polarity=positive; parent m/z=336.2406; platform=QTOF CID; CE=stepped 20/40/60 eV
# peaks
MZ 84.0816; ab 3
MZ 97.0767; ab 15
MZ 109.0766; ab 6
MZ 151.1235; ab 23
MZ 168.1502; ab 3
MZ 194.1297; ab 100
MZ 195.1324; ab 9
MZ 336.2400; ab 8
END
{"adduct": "[M+H]+", "formula": "C17H29N5O2", "smiles": "CC(=O)N1CCC(NC(=O)NCC(C)Cn2nc(C)cc2C)CC1"}
